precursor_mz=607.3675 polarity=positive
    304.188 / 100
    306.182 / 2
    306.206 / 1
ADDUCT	[2M+H]+
NEUTRAL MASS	303.1808
FORMULA	C14H21N7O
PRECURSOR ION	C28H43N14O2+
RDBE	8
INSTRUMENT	Bruker timsTOF Pro 2
COLLISION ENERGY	20 eV
CCS	282.8
